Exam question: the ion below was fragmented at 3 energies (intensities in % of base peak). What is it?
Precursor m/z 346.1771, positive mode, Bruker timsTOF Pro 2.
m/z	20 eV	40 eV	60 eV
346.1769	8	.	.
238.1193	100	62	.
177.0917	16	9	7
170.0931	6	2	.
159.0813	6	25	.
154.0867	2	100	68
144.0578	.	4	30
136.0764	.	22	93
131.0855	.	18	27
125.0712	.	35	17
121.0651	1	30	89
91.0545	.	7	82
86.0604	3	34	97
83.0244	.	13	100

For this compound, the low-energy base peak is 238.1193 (C11H16N3O3+) and the high-energy base peak is 83.0244 (C3H3N2O+).
{"adduct": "[M+H]+", "fragments": "238.1193 C11H16N3O3+, 177.0917 C11H13O2+, 159.0813 C11H11O+, 154.0867 C8H12NO2+, 144.0578 C8H6N3+, 136.0764 C8H10NO+, 131.0855 C10H11+, 125.0712 C6H9N2O+", "formula": "C18H23N3O4", "smiles": "Cc1noc(C2CC(O)CN2C(=O)CCCOc2ccccc2C)n1"}
